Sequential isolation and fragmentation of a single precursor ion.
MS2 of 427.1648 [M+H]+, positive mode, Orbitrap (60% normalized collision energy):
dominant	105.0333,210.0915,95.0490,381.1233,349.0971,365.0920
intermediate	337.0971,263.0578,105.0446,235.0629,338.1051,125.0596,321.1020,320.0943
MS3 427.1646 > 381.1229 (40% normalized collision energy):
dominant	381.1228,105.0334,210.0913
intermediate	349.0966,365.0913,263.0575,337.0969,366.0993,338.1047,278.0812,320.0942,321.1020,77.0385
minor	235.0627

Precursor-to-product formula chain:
C26H23N2O4+ -(C2H6O)-> C24H17N2O3+
FORMULA: C26H22N2O4
SMILES: CCOC(=O)c1nn(-c2cccc(OC)c2)c(-c2ccccc2)c1C(=O)c1ccccc1
NAME: ethyl 4-benzoyl-1-(3-methoxyphenyl)-5-phenyl-1H-pyrazole-3-carboxylate
